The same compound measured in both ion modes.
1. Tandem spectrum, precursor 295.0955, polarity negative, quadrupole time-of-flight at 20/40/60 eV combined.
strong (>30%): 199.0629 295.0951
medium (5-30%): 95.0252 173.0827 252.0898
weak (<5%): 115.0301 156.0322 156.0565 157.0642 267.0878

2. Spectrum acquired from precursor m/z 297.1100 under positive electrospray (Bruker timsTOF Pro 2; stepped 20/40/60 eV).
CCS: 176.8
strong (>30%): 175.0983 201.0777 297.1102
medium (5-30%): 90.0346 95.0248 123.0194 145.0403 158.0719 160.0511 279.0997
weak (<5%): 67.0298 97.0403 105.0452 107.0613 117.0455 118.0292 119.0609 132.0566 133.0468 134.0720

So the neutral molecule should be 296.1028 from 295.0955 as [M-H]-; 296.1027 from 297.1100 as [M+H]+.
Q: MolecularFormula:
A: C14H12N6O2
Q: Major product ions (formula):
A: from the [M-H]- precursor, 199.0629 C10H7N4O-, 173.0827 C9H9N4-, 95.0252 C4H3N2O-
Q: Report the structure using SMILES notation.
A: Cc1nc(-c2cccc(NC(=O)c3ccc(=O)[nH]n3)c2)n[nH]1
